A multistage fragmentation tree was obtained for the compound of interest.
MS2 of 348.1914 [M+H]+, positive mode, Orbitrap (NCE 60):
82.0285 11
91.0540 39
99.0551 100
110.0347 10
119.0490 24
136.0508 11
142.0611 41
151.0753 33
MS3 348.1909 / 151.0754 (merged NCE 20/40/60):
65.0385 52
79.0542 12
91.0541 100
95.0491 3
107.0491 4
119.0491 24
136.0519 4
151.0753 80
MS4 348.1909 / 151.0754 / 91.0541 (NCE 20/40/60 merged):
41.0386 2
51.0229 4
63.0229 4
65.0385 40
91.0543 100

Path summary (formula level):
C18H26N3O4+, minus C9H15N3O2 gives C9H11O2+, minus C2H4O2 gives C7H7+
- What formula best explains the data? C18H25N3O4
- What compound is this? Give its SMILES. CCCCOc1ccc(C(C)NC(=O)c2cc(=O)[nH]n2C)cc1OC
